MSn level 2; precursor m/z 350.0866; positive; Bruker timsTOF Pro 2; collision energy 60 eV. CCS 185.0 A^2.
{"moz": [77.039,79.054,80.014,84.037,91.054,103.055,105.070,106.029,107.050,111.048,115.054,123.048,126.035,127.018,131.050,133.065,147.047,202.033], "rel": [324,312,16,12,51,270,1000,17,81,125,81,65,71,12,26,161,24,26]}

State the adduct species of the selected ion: [M+H]+
Formulas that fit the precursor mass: C17H16FNO4S (+2.6 ppm), C10H17ClN7O3P (-7.4 ppm), C21H8FN5 (+8.5 ppm); 100 CHNOPSFCl formulas within 10 ppm
Give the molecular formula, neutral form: C17H16FNO4S
Main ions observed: 133.065 C9H9O+, 115.054 C9H7+, 107.050 C7H7O+, 105.070 C8H9+, 103.055 C8H7+, 91.054 C7H7+, 79.054 C6H7+, 77.039 C6H5+
Precursor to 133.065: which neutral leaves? C8H8FNO3S
Propose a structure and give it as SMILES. CS(=O)(=O)c1ccc(NC(=O)C2COc3ccccc3C2)cc1F
